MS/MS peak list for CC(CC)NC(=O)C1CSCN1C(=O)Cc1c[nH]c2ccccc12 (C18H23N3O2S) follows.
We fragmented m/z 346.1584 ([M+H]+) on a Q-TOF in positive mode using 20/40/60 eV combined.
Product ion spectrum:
tall [over 30%]: 88.0218,130.0661,245.0731,273.0695
medium [5 to 30%]: 97.0107,103.0546,104.0678,170.0608,170.0852,172.0791,174.0342,189.1054,217.0805
short [up to 5%]: 102.0010,103.0588,169.0746
CCS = 181.1
